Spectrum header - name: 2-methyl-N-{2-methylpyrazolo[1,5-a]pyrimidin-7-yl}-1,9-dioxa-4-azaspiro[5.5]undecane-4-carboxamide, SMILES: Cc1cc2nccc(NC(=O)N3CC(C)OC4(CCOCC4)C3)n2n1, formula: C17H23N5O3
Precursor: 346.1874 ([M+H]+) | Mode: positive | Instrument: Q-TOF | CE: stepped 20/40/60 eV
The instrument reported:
high [over 30%] | 175.062, 172.134
mid [5 to 30%] | 160.039, 148.051
low [up to 5%] | 105.045, 134.035, 97.065, 84.045, 346.189, 132.056
